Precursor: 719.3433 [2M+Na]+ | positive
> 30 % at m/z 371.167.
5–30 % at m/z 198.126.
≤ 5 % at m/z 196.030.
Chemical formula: C18H22F2N4O. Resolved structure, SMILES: Cc1ccccc1CC1CCCN1C(=O)Nc1ccn(CC(F)F)n1. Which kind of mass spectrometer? Bruker timsTOF Pro 2. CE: 20/40/60 eV combined. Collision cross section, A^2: 253.8.
